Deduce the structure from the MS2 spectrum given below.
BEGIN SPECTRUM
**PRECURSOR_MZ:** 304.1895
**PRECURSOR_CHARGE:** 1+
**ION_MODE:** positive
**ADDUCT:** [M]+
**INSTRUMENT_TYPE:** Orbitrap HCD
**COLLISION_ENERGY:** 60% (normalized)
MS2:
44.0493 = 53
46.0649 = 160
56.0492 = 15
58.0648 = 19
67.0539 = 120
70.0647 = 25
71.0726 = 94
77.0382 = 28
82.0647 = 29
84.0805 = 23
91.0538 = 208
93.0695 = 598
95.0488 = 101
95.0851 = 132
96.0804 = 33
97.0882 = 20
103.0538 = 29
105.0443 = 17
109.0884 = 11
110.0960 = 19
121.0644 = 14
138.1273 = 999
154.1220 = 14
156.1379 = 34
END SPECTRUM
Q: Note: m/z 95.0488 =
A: C6H7O+
Q: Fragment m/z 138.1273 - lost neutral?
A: C9H10O3
Q: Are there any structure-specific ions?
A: 91.0538 = benzyl/tropylium
Q: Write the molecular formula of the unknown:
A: C18H26NO3+
Q: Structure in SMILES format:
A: C[N+]1(C)C2CCC1CC(OC(=O)C(CO)c1ccccc1)C2
Q: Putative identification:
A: Methylatropine
